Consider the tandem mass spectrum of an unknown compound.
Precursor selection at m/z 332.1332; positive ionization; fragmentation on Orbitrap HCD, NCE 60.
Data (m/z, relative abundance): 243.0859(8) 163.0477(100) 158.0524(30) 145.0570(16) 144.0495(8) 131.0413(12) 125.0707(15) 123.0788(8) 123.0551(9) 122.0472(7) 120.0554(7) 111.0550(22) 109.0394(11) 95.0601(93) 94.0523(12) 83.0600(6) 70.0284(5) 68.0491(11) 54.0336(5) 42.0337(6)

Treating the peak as [M+H]+ leaves a neutral of 332.1332 - 1.0073 = 331.1259 Da.
5 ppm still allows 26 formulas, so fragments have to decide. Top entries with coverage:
C14H20F2N3O2P -0.6 ppm, 100%
C13H16F3N5O2 +0.9 ppm, 100%
C10H17F4N5O3 -2.5 ppm, 85%
C11H21N7OS2 +3.1 ppm, 91%
C11H21F3N3O3P -4.0 ppm, 83%
Parsimony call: C13H16F3N5O2 (+0.9 ppm, RDBE 7) beats C14H20F2N3O2P, which covers the fragments equally but needs more heteroatom kinds.
Reading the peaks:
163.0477 C6H6F3N2+, loss of C7H11N3O2
158.0524 C6H6F2N3+, loss of C7H11FN2O2
145.0570 C6H7F2N2+, loss of C7H10FN3O2
111.0550 C5H7N2O+, loss of C8H10F3N3O
95.0601 C5H7N2+, loss of C8H10F3N3O2
With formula C13H16F3N5O2, the structure that explains the spectrum is COC(C(=O)NCc1cc(C(F)(F)F)nn1C)c1cnn(C)c1.
